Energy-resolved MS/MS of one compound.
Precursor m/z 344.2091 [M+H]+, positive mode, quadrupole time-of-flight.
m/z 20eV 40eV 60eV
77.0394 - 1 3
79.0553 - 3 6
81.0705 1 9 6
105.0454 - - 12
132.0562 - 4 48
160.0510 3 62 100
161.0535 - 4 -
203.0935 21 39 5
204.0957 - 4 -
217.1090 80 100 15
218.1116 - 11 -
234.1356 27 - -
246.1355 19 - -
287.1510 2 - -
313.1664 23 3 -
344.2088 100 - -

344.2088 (C18H26N5O2+) dominates at low energy and 160.0510 (C8H6N3O+) at high energy.
1. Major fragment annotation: 313.1664 C17H21N4O2+; 246.1355 C12H16N5O+; 234.1356 C11H16N5O+; 217.1090 C11H13N4O+; 203.0935 C10H11N4O+; 160.0510 C8H6N3O+; 132.0562 C7H6N3+
2. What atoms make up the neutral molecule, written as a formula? C18H25N5O2
3. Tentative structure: Cc1[nH]nc2ncc(C(=O)N3CCN(C)C4(CCOCC4)CC3)cc12
